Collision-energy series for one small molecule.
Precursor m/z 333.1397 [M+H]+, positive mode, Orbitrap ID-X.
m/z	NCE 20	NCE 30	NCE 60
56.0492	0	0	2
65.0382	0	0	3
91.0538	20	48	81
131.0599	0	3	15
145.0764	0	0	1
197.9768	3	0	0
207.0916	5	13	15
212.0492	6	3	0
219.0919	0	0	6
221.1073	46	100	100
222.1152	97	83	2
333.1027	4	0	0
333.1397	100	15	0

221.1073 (C15H13N2+) becomes the base peak at high energy, while 333.1397 (C21H18FN2O+) holds that role at low energy.
- Which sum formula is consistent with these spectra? C21H17FN2O
- Annotation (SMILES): Fc1ccc(OCc2nc3ccccc3n2Cc2ccccc2)cc1
- Name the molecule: 1-benzyl-2-[(4-fluorophenoxy)methyl]-1H-benzimidazole
